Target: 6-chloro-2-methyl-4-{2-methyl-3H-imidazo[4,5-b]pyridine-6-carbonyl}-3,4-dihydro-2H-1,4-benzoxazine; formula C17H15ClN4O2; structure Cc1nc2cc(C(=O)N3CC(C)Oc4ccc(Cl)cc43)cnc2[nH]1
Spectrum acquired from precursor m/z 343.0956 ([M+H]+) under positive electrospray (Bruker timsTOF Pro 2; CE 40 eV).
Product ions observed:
132.0559 (22, C7H6N3+), 133.0637 (100, C9H9O+), 160.0508 (40, C8H6N3O+), 162.0664 (65, C8H8N3O+), 189.0772 (22, C9H9N4O+), 273.0539 (77, C13H10ClN4O+), 301.0492 (56, C14H10ClN4O2+), 343.0958 (45, C17H16ClN4O2+)
Ion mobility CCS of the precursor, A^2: 180.2
